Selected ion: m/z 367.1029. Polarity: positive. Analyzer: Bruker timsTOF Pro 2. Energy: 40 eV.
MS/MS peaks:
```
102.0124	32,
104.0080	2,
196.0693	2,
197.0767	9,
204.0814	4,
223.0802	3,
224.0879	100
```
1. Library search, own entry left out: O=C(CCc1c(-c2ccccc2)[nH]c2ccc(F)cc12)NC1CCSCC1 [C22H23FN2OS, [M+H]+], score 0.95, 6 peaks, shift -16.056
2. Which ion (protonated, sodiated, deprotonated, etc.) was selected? [M+H]+
3. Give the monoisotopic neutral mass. 366.0951
4. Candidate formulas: C20H21Cl2FO (+0.8 ppm), C19H15FN4OS (+1.5 ppm), C11H11FN10O4 (+2.0 ppm), C22H14N4S (+4.7 ppm), C11H11F5N8O (-5.4 ppm); 140 CHNOPSFCl formulas within 10 ppm
5. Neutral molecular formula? C19H15FN4OS
6. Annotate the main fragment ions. 224.0879 C15H11FN+; 102.0124 C2H4N3S+
7. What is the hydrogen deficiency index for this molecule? 14
8. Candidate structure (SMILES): O=C(CCc1c(-c2ccccc2)[nH]c2ccc(F)cc12)Nc1nncs1
